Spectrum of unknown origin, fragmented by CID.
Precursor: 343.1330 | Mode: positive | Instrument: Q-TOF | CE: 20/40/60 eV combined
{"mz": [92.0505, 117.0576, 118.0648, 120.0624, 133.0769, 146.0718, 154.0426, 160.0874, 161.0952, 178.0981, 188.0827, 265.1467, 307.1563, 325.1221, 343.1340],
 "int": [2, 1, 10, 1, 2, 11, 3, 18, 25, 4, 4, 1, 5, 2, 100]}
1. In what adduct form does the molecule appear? [M+H]+
2. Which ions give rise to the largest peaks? 307.1563 C18H19N4O+, 188.0827 C10H10N3O+, 160.0874 C9H10N3+, 146.0718 C8H8N3+, 118.0648 C8H8N+
3. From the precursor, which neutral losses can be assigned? ClH (hydrogen chloride) to 307.1563
4. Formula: C18H19ClN4O
5. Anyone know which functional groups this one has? amide; benzene ring; pyridine; pyrazole; aryl chloride
6. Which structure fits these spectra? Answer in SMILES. Cc1cc(C)c(NC(=O)c2cc(C)nc3c2c(C)nn3C)c(Cl)c1
